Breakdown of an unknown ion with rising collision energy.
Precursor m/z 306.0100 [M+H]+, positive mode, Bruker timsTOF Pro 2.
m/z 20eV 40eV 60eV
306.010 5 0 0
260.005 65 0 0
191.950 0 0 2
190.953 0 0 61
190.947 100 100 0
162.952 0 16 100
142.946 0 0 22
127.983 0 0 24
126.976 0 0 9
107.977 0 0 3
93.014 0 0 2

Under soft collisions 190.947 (C7H2Cl2FO+) leads; under hard collisions 162.952 (C6H2Cl2F+) leads.
- Annotate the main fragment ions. 260.005 C11H9Cl2FNO+, 190.947 C7H2Cl2FO+, 162.952 C6H2Cl2F+, 127.983 C6H2ClF+
- Elemental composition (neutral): C12H10Cl2FNO3
- SMILES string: O=C(O)C1CCCN1C(=O)c1cc(F)c(Cl)cc1Cl
